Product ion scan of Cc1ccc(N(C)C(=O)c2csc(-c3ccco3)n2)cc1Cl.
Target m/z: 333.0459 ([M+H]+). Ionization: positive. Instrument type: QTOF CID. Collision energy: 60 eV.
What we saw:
Intense at m/z 106.0291.
Moderate at m/z 78.0341,122.0063 [C6H4NS+],150.0013 [C7H4NOS+],177.9963 [C8H4NO2S+].
Faint at m/z 118.0290.
CCS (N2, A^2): 175.3
